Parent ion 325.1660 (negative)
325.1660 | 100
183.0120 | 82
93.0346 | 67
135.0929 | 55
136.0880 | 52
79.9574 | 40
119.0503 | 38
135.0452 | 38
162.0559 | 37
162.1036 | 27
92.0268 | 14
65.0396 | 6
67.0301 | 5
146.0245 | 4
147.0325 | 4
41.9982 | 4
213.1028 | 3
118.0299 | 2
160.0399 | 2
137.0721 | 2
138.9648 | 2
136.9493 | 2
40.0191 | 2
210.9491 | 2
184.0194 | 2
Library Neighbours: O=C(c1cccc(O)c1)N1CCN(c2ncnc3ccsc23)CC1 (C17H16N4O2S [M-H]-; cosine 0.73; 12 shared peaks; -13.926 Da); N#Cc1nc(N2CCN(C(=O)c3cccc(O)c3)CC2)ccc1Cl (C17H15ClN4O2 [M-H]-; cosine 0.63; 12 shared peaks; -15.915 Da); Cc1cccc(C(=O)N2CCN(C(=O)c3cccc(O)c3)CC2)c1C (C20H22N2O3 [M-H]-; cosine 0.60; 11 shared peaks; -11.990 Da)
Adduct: [M-H]-
Formula: C18H22N4O2
Fragments: 136.0880 C7H10N3-; 135.0929 C8H11N2-; 93.0346 C6H5O-
Smiles: CC(C)c1nccc(N2CCN(C(=O)c3cccc(O)c3)CC2)n1
Instrument: Orbitrap ID-X, MSn scans merged into one pseudo-MS2
Collision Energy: merged NCE 20/40/60
